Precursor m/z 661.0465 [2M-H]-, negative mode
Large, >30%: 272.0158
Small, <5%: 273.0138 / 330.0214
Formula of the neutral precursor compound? C13H14ClNO5S
Which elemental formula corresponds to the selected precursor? C26H27Cl2N2O10S2-
Assign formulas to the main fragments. 272.0158 C11H11ClNO3S-
Substructures: carboxylic acid; sulfonamide; benzene ring; aryl chloride; alkyne
Predicted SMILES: CC#CCN(C)S(=O)(=O)c1ccc(OCC(=O)O)c(Cl)c1
Instrument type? Bruker timsTOF Pro 2
Collision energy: 40 eV
CCS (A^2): 236.0
